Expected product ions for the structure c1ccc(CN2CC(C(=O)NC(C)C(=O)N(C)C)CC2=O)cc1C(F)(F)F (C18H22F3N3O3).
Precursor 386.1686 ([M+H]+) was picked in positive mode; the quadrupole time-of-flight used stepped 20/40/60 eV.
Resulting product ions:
No. m/z intensidade
1 386.168 8
2 341.110 23
3 313.116 50
4 242.079 8
5 199.107 3
6 188.068 11
7 159.042 100
8 141.051 3
9 126.055 3
10 109.045 5
